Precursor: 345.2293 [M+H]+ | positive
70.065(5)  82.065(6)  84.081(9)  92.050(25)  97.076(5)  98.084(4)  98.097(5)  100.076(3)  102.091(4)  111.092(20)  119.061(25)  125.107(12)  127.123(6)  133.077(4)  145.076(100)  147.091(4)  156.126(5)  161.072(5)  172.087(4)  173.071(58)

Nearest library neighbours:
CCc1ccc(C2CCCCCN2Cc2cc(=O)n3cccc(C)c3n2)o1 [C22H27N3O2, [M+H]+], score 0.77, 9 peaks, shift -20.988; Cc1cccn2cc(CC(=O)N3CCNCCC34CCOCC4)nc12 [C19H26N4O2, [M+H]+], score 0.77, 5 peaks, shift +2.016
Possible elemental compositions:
C12H28N10S (+0.3 ppm), C16H29FN4O3 (-1.0 ppm), C19H28N4O2 (+2.3 ppm), C14H29ClN8 (+4.8 ppm); 22 CHNOPSFCl formulas within 10 ppm
Chemical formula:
C19H28N4O2
Main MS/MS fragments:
173.071 C10H9N2O+, 145.076 C9H9N2+, 125.107 C7H13N2+, 119.061 C7H7N2+, 111.092 C6H11N2+, 92.050 C6H6N+, 84.081 C5H10N+, 82.065 C5H8N+
What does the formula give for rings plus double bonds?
8
Compound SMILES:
CCC1CN(Cc2cc(=O)n3cccc(C)c3n2)CCN1CC(C)O
Chemical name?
2-{[3-ethyl-4-(2-hydroxypropyl)piperazin-1-yl]methyl}-9-methyl-4H-pyrido[1,2-a]pyrimidin-4-one
Instrument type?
Bruker timsTOF Pro 2
Which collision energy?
60 eV
CCS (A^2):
186.0
